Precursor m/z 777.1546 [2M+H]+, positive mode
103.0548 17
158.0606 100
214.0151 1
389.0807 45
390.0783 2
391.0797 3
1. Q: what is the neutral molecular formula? C18H16N2O6S
2. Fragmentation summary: 158.0606 C10H8NO+
3. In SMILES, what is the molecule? COc1ccc(C(=O)OCc2ncc(-c3ccccc3)o2)cc1S(N)(=O)=O
4. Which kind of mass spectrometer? Bruker timsTOF Pro 2
5. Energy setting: 20/40/60 eV combined
6. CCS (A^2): 262.4
